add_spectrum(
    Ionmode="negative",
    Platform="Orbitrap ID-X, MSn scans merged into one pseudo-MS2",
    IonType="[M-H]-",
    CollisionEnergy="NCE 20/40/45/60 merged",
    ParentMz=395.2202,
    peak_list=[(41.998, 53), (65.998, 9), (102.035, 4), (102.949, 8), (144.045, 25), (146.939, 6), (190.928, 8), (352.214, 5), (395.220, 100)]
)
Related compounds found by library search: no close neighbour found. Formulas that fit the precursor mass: C21H28N6O2 (+0.3 ppm), C18H37FN2O2S2 (-1.4 ppm), C15H34Cl2N8 (-2.2 ppm), C20H38ClFO2S (+2.4 ppm); 29 CHNOPSFCl formulas within 5 ppm. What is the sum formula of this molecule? C21H28N6O2. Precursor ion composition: C21H27N6O2-. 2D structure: NC(=O)c1cc(C2CCCN(C(=O)c3ccc(N4CCCCCC4)nc3)C2)[nH]n1.
